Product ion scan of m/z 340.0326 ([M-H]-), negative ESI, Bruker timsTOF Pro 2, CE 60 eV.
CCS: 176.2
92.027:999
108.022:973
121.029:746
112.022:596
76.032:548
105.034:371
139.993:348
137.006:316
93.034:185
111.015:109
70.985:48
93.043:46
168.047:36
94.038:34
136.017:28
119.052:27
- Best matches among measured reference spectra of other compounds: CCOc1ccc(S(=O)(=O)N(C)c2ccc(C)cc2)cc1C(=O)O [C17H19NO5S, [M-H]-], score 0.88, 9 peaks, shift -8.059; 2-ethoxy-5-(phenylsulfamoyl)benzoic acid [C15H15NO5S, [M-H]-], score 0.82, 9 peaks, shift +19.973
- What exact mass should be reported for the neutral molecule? 341.0392
- Candidate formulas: C11H17Cl2F4NS (+1.1 ppm), C14H15NO5S2 (+2.1 ppm), C12H14F3NO3S2 (+9.3 ppm); 109 CHNOPSFCl formulas within 10 ppm
- Which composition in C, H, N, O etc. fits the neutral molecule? C14H15NO5S2
- Ion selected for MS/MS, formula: C14H14NO5S2-
- Which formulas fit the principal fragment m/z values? 121.029 C7H5O2-, 112.022 C5H6NS-, 108.022 C6H4O2-, 92.027 C6H4O-, 76.032 C6H4-
- Which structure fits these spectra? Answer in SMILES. CCOc1ccc(S(=O)(=O)Nc2cscc2C)cc1C(=O)O
- Common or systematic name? 2-ethoxy-5-[(4-methylthiophen-3-yl)sulfamoyl]benzoic acid
